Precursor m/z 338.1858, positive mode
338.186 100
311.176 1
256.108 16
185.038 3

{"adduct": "[M+H]+", "neutral_mass": "337.1790", "candidate_formulas": "C17H27ClF3N (+0.3 ppm), C12H27N5O4S (+0.4 ppm), C20H23N3O2 (-1.5 ppm), C15H23F4N3O (+2.4 ppm); 15 CHNOPSFCl formulas within 5 ppm", "formula": "C20H23N3O2", "precursor_ion": "C20H24N3O2+", "smiles": "CCOc1ccc(-c2cc3c(=O)n(CC4CCCC4)ccn3n2)cc1", "instrument": "Orbitrap ID-X", "collision_energy": "NCE 20%"}
